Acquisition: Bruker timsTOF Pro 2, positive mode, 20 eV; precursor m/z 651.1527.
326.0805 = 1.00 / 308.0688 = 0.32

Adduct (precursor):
[2M+H]+
Which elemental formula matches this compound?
C13H15N3O5S
Ion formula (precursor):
C26H31N6O10S2+
Write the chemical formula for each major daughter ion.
326.0805 C13H16N3O5S+
Equivalents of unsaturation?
8
